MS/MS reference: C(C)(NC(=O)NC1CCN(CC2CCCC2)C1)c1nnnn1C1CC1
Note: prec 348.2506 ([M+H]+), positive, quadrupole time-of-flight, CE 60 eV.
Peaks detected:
strong (>30%): 195.1498 113.0719 83.0867 70.0665 85.0405
medium (5-30%): 152.1441 82.0663 84.0817 169.1695 139.0872 99.0924 96.0816
weak (<5%): 87.0924 167.1185 150.1281 111.0558
